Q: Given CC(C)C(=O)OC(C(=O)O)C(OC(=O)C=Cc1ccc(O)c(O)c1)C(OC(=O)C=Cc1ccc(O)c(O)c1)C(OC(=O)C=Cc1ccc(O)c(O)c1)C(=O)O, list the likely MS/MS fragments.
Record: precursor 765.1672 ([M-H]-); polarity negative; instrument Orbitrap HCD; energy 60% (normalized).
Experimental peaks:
n,Product m/z,int,Ion
1,57.034,0.10,C3H5O-
2,85.029,1.00,C4H5O2-
3,87.045,0.10,C4H7O2-
4,129.019,0.08,C5H5O4-
5,135.045,0.19,C8H7O2-
6,161.024,0.05,C9H5O3-
7,179.034,0.07,C9H7O4-
8,191.019,0.09,
